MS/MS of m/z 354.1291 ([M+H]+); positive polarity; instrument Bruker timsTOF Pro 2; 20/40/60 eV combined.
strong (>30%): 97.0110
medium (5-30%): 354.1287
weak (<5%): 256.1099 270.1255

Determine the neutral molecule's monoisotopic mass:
353.1209
Neutral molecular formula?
C16H20FN3O3S
Can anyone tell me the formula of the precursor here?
C16H21FN3O3S+
Annotate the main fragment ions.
97.0110 C5H5S+
Best-matching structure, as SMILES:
COc1cc(C(=O)N(C)CC2CC(F)CN2Cc2cccs2)on1
